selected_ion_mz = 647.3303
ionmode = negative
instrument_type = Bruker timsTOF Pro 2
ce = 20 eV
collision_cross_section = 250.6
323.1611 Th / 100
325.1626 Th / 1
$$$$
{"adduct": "[2M-H]-", "formula": "C16H24N2O5", "fragments": "323.1611 C16H23N2O5-"}
